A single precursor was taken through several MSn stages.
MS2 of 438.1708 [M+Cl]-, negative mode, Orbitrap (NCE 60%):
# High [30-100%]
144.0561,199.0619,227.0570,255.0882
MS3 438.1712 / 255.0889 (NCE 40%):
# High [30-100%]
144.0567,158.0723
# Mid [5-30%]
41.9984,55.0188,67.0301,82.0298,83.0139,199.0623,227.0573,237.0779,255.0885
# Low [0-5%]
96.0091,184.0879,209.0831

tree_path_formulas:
C23H25ClN5O2-, minus C10H14ClN gives C13H11N4O2-
Q: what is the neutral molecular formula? C23H25N5O2
Best-matching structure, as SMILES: Cc1cc(C)c(N2CC(C(=O)NCc3ccnc(-n4ccnc4)c3)CC2=O)c(C)c1
